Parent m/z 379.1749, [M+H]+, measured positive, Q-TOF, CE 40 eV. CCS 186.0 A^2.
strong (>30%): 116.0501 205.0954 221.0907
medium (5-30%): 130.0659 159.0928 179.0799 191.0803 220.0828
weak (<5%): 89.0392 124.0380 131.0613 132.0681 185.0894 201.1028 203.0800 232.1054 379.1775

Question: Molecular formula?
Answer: C19H21F3N4O
Question: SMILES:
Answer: Cc1nn(CC(F)(F)F)c(C)c1C1COCCN1Cc1cccc(C#N)c1
